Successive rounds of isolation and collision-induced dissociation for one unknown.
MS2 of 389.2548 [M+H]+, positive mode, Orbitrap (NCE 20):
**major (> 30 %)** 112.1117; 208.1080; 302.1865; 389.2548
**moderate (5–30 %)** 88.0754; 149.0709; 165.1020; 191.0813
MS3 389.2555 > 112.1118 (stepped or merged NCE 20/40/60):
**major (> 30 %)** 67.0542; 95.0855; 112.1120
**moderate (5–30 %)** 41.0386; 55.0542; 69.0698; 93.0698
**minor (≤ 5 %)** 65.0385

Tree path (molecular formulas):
C21H33N4O3+ -(C14H19N3O3)-> C7H14N+
FORMULA	C21H32N4O3
SMILES	CC(=O)Nc1cccc(CNC(=O)NCC2(N3CCOCC3)CCCCC2)c1
